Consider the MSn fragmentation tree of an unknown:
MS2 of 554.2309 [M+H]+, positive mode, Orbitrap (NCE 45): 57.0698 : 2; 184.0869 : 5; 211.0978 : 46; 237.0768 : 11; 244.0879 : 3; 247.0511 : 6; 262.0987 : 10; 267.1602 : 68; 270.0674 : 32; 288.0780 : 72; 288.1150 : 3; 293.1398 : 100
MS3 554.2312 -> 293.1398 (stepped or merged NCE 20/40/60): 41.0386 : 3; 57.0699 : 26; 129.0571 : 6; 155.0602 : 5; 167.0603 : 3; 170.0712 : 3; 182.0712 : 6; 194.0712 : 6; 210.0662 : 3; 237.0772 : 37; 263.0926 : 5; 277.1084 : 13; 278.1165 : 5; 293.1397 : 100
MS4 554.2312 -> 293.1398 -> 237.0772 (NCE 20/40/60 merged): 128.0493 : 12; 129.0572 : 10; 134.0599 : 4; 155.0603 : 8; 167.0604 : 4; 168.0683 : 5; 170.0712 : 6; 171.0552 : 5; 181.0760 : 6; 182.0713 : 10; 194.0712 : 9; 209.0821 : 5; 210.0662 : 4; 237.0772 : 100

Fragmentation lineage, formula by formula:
C30H29FN7O3+ -(C13H12FN3O2)-> C17H17N4O+ -(C4H8)-> C13H9N4O+
Write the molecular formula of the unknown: C30H28FN7O3
Which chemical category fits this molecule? Organic oxygen compounds > Organooxygen compounds > Ethers
What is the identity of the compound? Rebastinib
Output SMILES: CNC(=O)c1cc(Oc2ccc(NC(=O)Nc3cc(C(C)(C)C)nn3-c3ccc4ncccc4c3)c(F)c2)ccn1
